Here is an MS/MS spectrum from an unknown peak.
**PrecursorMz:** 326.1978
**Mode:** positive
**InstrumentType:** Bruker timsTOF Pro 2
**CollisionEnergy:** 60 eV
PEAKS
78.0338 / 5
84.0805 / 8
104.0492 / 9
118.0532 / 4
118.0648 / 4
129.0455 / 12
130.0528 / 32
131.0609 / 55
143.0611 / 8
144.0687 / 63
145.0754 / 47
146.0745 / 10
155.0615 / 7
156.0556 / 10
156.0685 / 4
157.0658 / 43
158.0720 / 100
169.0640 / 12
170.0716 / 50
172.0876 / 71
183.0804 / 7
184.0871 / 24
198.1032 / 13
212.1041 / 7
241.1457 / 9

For [M+H]+ the neutral molecule weighs 326.1978 - 1.0073 = 325.1905.
Of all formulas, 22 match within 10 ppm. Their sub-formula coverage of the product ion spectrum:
C18H23N5O +0.8 ppm, 100%
C15H24FN5O2 -2.7 ppm, 39%
C16H28N3O2P -4.3 ppm, 41%
Best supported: C18H23N5O, mass error +0.8 ppm, RDBE 10.
The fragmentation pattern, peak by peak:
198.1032 C12H12N3+, loss of C6H12N2O
184.0871 C11H10N3+, loss of C7H14N2O
172.0876 C10H10N3+, loss of C8H14N2O
170.0716 C10H8N3+, loss of C8H16N2O
158.0720 C9H8N3+, loss of C9H16N2O
131.0609 C8H7N2+, loss of C10H17N3O
130.0528 C8H6N2+, loss of C10H18N3O
Explained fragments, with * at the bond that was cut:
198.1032 *CCN(CC*)c1ccnc2ccncc12
131.0609 *c1ccnc2ccncc12
130.0528 *c1ccnc2ccncc12
Our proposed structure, CC(C(=O)NC1CC1)N1CCN(c2ccnc3ccncc23)CC1, matches the formula C18H23N5O.
